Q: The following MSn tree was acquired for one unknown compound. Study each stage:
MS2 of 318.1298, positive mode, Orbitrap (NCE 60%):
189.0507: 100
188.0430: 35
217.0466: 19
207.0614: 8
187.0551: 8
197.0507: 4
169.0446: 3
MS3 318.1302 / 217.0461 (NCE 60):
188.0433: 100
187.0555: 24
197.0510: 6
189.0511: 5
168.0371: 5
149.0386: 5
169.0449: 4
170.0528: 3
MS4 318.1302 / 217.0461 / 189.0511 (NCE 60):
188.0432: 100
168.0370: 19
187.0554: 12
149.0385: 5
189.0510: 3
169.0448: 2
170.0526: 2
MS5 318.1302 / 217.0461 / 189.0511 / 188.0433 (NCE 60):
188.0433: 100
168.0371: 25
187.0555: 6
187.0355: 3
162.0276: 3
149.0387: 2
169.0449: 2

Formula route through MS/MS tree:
C18H18F2NO2+, minus C5H11NO gives C13H7F2O+, minus CO gives C12H7F2+, minus H gives C12H6F2+
adduct: [M+H]+
formula: C18H17F2NO2
smiles: O=C(c1cccc(-c2c(F)cccc2F)c1)N1CCCC(O)C1
